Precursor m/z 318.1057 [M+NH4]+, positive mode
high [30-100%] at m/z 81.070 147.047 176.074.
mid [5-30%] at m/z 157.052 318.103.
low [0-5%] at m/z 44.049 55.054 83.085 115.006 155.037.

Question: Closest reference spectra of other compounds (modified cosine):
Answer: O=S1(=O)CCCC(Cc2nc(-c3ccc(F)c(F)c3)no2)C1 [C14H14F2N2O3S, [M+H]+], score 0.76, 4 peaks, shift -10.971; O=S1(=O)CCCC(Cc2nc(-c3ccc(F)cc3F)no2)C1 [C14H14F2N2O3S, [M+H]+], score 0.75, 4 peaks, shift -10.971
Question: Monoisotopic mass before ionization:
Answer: 300.0715
Question: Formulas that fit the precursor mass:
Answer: C11H16N4O2S2 (+1.4 ppm), C9H17ClN2O7 (-1.8 ppm), C10H18ClFN2O3S (+2.7 ppm); 31 CHNOPSFCl formulas within 5 ppm
Question: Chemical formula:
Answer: C11H16N4O2S2
Question: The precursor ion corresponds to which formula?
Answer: C11H20N5O2S2+
Question: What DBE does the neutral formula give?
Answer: 6
Question: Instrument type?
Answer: Orbitrap ID-X
Question: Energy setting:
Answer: NCE 45%
